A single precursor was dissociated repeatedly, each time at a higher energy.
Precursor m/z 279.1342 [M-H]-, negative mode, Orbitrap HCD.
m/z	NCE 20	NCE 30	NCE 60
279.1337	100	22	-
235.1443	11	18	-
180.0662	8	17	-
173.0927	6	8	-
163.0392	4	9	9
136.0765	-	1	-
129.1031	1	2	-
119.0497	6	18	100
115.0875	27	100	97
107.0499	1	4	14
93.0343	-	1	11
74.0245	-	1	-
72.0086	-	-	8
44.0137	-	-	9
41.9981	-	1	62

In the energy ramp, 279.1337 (C14H19N2O4-) starts as the base peak and 119.0497 (C8H7O-) ends as it.
- Which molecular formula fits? C14H20N2O4
- Give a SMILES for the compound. CC(C)C(N)C(=O)NC(Cc1ccc(O)cc1)C(=O)O
- Annotated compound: Val-Tyr
